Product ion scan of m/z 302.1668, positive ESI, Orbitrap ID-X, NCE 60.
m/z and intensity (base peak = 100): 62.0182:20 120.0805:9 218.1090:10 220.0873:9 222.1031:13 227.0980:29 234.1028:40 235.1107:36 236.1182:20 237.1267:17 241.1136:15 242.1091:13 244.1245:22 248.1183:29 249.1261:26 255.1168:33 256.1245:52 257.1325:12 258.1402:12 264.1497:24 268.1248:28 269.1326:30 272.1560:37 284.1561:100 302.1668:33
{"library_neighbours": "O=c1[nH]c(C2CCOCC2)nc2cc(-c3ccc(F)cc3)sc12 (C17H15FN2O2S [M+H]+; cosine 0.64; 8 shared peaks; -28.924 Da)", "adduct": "[M+H]+", "neutral_mass": "301.1590", "formula": "C17H20FN3O", "smiles": "Cc1ccc(C)c(Nc2ncnc(C3CCOCC3)c2F)c1"}
